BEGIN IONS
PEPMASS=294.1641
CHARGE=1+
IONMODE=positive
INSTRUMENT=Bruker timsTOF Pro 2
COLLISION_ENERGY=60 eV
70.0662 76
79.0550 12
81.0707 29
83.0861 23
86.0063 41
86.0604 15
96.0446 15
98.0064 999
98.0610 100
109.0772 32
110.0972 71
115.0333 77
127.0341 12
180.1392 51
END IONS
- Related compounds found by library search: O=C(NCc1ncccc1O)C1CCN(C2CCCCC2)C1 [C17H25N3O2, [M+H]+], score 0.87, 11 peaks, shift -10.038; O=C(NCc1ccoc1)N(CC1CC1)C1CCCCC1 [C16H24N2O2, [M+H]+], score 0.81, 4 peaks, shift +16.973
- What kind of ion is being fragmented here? [M+H]+
- Formulas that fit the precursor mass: C15H23N3OS (+2.2 ppm), C13H25FNO3P (+4.1 ppm), C17H24ClNO (+7.4 ppm), C8H20FN9S (+7.4 ppm); 18 CHNOPSFCl formulas within 10 ppm
- Which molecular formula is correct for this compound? C15H23N3OS
- Proposed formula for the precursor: C15H24N3OS+
- Annotated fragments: 180.1392 C11H18NO+; 115.0333 C4H7N2S+; 110.0972 C7H12N+; 109.0772 C6H9N2+; 98.0610 C5H8NO+; 98.0064 C4H4NS+; 86.0063 C3H4NS+; 70.0662 C4H8N+
- 2D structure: C1(C(=O)NCc2nccs2)CCN(C2CCCCC2)C1
